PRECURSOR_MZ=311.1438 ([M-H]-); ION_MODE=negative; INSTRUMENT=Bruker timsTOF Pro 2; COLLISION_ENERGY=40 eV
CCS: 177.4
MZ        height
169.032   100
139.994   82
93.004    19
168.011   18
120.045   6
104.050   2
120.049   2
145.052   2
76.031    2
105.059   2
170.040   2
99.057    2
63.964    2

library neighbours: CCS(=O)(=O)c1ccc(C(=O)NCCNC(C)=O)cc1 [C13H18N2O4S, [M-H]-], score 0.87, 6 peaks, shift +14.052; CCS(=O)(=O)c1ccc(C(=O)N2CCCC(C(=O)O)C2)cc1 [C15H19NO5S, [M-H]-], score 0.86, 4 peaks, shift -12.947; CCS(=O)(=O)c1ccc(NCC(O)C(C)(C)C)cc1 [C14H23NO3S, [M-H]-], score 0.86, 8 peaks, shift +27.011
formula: C15H24N2O3S
smiles: c1cc(S(=O)(=O)CC)ccc1N(C)CC(=O)NC(C)(C)C
